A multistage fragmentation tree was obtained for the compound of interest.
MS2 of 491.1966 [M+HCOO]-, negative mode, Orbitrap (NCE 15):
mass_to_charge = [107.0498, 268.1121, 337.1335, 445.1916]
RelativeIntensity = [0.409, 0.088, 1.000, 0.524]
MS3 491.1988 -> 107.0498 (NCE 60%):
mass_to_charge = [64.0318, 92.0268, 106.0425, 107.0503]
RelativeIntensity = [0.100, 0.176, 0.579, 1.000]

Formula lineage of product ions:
C23H31N4O6S- -(C16H24N4O5S)-> C7H7O-
formula: C22H30N4O4S
smiles: Cc1ccccc1OCCNC(=O)Nc1cccc(S(=O)(=O)N2CCCN(C)CC2)c1
